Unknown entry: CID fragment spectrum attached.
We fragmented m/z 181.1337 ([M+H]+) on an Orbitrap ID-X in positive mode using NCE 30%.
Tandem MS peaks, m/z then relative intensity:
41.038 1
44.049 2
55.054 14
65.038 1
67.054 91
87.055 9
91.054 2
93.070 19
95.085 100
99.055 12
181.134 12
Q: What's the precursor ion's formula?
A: C10H17N2O+
Q: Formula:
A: C10H16N2O
Q: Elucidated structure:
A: C1COC(NC(C2CC2)C2CC2)=N1
Q: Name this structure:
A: Rilmenidine
